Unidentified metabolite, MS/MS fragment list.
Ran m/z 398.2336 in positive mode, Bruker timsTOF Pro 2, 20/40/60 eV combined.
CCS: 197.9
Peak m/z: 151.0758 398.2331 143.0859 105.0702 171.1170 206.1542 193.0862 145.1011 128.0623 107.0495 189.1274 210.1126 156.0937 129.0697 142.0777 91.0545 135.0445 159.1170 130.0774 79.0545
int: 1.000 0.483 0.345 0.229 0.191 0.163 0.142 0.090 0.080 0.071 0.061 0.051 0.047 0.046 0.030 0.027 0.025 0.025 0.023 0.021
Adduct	[M+H]+
Fragments	206.1542 C13H20NO+; 171.1170 C13H15+; 151.0758 C9H11O2+; 143.0859 C11H11+; 105.0702 C8H9+
Formula	C24H31NO4
Groups	amide; methoxy; benzene ring
Smiles	COc1ccc(CCC(=O)NCC2(c3ccc(C)cc3)CCOCC2)cc1OC
Name	3-(3,4-dimethoxyphenyl)-N-{[4-(4-methylphenyl)oxan-4-yl]methyl}propanamide
